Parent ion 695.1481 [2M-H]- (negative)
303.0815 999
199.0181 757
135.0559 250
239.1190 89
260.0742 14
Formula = C16H16N2O5S
Fragments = 199.0181 C7H7N2O3S-
Smiles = S(=O)(=O)(NCc1ccccc1CC(=O)O)c1ccc(C(N)=O)cc1
Instrument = Bruker timsTOF Pro 2
Collision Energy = 60 eV
Ccs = 239.6
